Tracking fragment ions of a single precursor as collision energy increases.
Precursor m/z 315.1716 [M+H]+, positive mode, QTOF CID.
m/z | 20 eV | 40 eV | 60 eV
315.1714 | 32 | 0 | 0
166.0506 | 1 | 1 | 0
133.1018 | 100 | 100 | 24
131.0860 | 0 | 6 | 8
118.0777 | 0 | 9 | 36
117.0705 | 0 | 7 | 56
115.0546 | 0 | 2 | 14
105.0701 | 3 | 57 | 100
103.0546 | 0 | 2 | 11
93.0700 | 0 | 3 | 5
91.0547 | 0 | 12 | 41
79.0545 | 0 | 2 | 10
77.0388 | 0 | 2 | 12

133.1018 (C10H13+) dominates at low energy and 105.0701 (C8H9+) at high energy.
Fragments: 133.1018 C10H13+; 118.0777 C9H10+; 117.0705 C9H9+; 115.0546 C9H7+; 105.0701 C8H9+; 103.0546 C8H7+; 91.0547 C7H7+; 79.0545 C6H7+
Formula: C18H22N2O3
Smiles: CC(C)c1ccc(CNC(=O)c2ncoc2C2CCCO2)cc1
